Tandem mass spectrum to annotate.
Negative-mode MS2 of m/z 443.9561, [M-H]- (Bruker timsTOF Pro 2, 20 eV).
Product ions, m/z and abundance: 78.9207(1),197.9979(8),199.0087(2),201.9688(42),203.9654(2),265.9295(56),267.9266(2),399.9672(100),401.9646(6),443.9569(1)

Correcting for [M-H]-, the parent compound comes out at 443.9561 + 1.0073 = 444.9634 Da.
Allowing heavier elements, C16H13BrFNO6S fits at +0.6 ppm (RDBE 10).
Top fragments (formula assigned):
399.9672 C15H12BrFNO4S-, loss of carbon dioxide (CO2)
265.9295 C7H6BrFNO2S-, loss of C9H6O4
201.9688 C7H6BrFN-, loss of C9H6O6S
Matched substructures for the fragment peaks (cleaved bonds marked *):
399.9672 *c1cc(S(=O)(=O)N(C)c2ccc(Br)cc2F)cc2c1OCCO2
265.9295 *S(=O)(=O)N(C)c1ccc(Br)cc1F
201.9688 *N(C)c1ccc(Br)cc1F
Taken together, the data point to c1(N(C)S(=O)(=O)c2cc3c(c(C(=O)O)c2)OCCO3)ccc(Br)cc1F (C16H13BrFNO6S).
